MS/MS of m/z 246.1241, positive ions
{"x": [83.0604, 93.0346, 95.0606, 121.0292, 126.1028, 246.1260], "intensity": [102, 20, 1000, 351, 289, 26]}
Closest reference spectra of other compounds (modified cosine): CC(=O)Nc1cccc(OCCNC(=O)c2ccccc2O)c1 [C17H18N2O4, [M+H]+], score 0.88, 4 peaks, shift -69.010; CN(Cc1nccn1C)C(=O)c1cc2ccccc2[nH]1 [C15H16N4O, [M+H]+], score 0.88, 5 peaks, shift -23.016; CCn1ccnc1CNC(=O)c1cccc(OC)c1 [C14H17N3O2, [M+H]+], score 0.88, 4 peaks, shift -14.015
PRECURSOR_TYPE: [M+H]+
Neutral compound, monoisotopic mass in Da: 245.1164
Suggest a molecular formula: C13H15N3O2
Exam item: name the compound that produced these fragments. 2-hydroxy-N-methyl-N-[(1-methyl-1H-pyrazol-4-yl)methyl]benzamide
Which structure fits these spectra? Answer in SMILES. c1(O)ccccc1C(=O)N(C)Cc1cnn(C)c1
Instrument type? Bruker timsTOF Pro 2
CE: stepped 20/40/60 eV
CCS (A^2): 160.3
